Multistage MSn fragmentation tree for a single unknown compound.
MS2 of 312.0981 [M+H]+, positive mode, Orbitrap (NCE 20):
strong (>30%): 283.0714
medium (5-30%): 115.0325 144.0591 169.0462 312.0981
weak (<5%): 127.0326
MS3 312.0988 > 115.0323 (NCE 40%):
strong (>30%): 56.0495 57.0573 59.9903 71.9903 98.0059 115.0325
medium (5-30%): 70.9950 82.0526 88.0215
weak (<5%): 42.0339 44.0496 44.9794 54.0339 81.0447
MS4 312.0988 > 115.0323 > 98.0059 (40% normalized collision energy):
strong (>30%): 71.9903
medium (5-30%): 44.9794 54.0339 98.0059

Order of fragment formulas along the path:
C14H16F2N3OS+ -(C10H9F2NO)-> C4H7N2S+ -(H3N)-> C4H4NS+
formula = C14H15F2N3OS
name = Etamicastat
smiles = NCCc1c[nH]c(=S)n1C1COc2c(F)cc(F)cc2C1
